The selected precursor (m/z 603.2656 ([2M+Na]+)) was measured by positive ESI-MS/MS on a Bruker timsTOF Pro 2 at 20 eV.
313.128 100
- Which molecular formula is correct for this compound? C14H18N4O3
- Major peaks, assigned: 313.128 C14H18N4NaO3+
